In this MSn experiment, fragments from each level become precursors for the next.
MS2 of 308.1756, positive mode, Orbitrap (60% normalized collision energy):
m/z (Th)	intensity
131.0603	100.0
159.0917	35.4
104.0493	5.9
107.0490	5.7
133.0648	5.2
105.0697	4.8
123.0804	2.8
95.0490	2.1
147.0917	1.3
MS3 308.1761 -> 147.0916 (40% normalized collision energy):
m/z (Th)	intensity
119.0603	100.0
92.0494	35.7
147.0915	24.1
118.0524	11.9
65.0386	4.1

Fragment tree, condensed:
C19H22N3O+ -(C10H11NO)-> C9H11N2+
- So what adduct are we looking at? [M+H]+
- Neutral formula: C19H21N3O
- Structure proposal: CCn1nc(CNC(=O)c2cc(C)cc(C)c2)c2ccccc21
